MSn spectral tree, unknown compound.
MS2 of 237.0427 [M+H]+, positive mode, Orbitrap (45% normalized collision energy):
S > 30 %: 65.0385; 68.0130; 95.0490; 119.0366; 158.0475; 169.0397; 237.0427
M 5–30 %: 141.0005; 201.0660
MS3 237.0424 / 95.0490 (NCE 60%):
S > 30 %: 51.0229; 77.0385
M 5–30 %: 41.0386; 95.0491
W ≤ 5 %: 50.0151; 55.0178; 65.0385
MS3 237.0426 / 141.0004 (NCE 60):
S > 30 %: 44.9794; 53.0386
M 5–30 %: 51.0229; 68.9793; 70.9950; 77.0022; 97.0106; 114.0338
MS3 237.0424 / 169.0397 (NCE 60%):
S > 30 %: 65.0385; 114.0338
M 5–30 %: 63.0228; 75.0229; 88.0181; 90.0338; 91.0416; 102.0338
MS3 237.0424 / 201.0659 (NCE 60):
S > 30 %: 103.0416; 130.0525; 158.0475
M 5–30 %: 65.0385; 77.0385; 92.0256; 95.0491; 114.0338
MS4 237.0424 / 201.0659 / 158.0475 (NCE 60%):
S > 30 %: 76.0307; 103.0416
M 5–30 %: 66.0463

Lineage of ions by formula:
C11H10ClN2O2+, minus CH5ClO gives C10H5N2O+
C11H10ClN2O2+, minus ClH gives C11H9N2O2+, minus C2H3O gives C9H6N2O+
1. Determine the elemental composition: C11H9ClN2O2
2. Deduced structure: COc1cc(Cl)nn(-c2ccccc2)c1=O
